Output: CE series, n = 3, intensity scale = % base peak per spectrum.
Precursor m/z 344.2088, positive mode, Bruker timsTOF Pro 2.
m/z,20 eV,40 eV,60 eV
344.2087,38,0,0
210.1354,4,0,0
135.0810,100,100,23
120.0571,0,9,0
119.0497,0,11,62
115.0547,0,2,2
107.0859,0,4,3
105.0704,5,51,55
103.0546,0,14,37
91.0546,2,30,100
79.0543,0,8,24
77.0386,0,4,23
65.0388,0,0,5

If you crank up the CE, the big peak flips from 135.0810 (C9H11O+) to 91.0546 (C7H7+).
ADDUCT: [M+H]+
FORMULA: C18H25N5O2
SMILES: n1nnc(N2CC(C)OC3(CCC3)C2)n1Cc1ccc(COC)cc1
NAME: 8-(1-{[4-(methoxymethyl)phenyl]methyl}-1H-1,2,3,4-tetrazol-5-yl)-6-methyl-5-oxa-8-azaspiro[3.5]nonane
